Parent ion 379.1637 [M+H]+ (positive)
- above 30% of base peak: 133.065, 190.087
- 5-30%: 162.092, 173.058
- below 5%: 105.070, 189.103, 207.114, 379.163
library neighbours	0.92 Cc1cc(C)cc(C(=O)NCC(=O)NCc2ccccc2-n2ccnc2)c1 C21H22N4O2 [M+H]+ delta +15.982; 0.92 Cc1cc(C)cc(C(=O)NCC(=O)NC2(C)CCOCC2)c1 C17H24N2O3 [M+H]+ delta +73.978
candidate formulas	C20H21F3N2O2 (+2.4 ppm), C11H28Cl2N6O4 (+4.0 ppm), C15H22ClF3N6 (+4.7 ppm), C19H23FN2O5 (-7.1 ppm), C16H17F3N8 (+9.5 ppm); 101 CHNOPSFCl formulas within 10 ppm
formula	C20H21F3N2O2
rdbe	10
smiles	Cc1cc(C)cc(C(=O)NCC(=O)NC(C)c2cccc(C(F)(F)F)c2)c1
instrument	Bruker timsTOF Pro 2
collision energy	20 eV
ccs	198.2
